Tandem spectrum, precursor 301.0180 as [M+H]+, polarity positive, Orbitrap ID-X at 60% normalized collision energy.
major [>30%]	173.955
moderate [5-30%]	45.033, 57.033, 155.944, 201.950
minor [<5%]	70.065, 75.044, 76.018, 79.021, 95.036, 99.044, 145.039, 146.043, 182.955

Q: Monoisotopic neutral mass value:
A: 300.0110
Q: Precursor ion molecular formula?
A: C11H14BrN2O3+
Q: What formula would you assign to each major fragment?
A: 155.944 C5H3BrN+; 145.039 C8H5N2O+; 57.033 C3H5O+; 45.033 C2H5O+
Q: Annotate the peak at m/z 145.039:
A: C8H5N2O+
Q: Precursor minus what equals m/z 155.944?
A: C6H11NO3
Q: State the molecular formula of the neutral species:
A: C11H13BrN2O3
Q: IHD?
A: 6
Q: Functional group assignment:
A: amide, pyridine, aryl bromide
Q: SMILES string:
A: O=C(NCC1COCCO1)c1ncccc1Br
